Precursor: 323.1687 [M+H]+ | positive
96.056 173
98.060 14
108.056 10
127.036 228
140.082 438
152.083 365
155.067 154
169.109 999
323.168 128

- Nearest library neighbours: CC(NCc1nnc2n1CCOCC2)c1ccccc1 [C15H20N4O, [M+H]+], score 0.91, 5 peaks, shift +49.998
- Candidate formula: C16H20F2N4O
- Determine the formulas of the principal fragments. 169.109 C7H13N4O+; 152.083 C7H10N3O+; 140.082 C6H10N3O+
- What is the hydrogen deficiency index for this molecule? 8
- Structure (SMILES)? C1Cc2nnc(CNC(C)(C)c3ccc(F)c(F)c3)n2CCO1
- Instrument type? Bruker timsTOF Pro 2
- Collision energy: 20/40/60 eV combined
- Collision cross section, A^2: 167.9
